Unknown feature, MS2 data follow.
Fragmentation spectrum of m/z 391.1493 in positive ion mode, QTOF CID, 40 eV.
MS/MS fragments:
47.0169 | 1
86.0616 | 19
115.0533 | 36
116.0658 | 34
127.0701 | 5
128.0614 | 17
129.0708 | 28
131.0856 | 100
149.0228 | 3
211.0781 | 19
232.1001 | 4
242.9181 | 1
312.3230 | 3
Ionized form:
[M+H]+
Which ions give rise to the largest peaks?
131.0856 C10H11+, 128.0614 C10H8+, 115.0533 C9H7+, 86.0616 C4H8NO+
Loss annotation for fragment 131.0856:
C10H13FN2O3S
Elemental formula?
C20H23FN2O3S
Which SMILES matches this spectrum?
C1COCCN1S(=O)(=O)c1cc(NCc2ccccc2C2CC2)ccc1F
